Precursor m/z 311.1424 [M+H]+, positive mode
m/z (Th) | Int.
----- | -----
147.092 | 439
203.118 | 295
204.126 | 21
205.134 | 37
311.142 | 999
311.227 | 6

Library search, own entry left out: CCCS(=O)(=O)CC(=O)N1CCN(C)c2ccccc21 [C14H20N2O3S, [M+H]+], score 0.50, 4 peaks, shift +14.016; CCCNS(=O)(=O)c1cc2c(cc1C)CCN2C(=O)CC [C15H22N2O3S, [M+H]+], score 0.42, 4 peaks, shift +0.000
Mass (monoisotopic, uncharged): 310.1351
From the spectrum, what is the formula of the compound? C15H22N2O3S
Which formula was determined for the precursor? C15H23N2O3S+
Q: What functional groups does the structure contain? amide; aniline nitrogen; sulfonamide; benzene ring
Enter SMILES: CC(C)S(=O)(=O)Nc1ccc2c(c1)CCCN2C(=O)CC
MS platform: Orbitrap ID-X
Energy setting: 20% (normalized)
